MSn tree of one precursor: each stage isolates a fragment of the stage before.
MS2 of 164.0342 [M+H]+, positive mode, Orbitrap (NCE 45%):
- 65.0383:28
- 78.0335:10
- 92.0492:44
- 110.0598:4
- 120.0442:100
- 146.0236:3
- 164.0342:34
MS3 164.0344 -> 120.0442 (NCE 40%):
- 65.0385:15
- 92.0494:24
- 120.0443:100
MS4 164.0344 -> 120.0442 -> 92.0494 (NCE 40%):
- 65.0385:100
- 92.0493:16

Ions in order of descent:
C8H6NO3+ -(CO2)-> C7H6NO+ -(CO)-> C6H6N+
{"formula": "C8H5NO3", "smiles": "O=C(O)c1cc2cnccc2o1"}
